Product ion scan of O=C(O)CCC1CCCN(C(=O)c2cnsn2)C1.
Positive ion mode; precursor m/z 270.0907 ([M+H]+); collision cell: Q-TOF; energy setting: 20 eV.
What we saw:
{"mz_array": [112.981, 208.054, 234.070, 252.081, 270.092], "intensity_array": [6, 100, 5, 42, 2], "label": ["C3HN2OS+", "C9H10N3OS+", "C11H12N3OS+", "C11H14N3O2S+", "C11H16N3O3S+"]}
CCS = 155.0
